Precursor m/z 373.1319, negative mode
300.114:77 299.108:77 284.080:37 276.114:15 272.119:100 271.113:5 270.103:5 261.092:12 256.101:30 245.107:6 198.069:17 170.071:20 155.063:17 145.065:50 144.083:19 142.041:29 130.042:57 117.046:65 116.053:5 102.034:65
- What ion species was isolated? [M-H]-
- Proposed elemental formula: C21H18N4O3
- Structure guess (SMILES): CCc1ccc(-c2nn3c(CCC(=O)O)nc4ccccc4c3nc2=O)cc1
- Compound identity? 3-[3-(4-ethylphenyl)-2-oxo-2H-[1,2,4]triazino[2,3-c]quinazolin-6-yl]propanoic acid
- Instrument: Bruker timsTOF Pro 2
- Which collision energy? 60 eV
- Collision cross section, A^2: 194.5
